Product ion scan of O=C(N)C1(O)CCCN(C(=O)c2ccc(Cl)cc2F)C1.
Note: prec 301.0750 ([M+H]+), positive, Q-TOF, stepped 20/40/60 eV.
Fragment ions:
301.0756 19 C13H15ClFN2O3+
283.0644 3 C13H13ClFN2O2+
256.0543 39 C12H12ClFNO2+
156.9868 100 C7H3ClFO+
128.9912 25 C6H3ClF+
127.0875 4 C6H11N2O+
108.9848 6
